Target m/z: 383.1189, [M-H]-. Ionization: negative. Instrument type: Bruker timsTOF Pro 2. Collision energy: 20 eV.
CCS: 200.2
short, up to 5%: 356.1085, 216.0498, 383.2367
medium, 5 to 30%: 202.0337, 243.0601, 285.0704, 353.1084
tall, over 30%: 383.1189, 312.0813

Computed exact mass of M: 384.1256
Molecular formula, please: C19H20N4O3S
Tentative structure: Cc1noc2nc(-c3cc(C)sc3C)cc(C(=O)NC3CN(C(C)=O)C3)c12
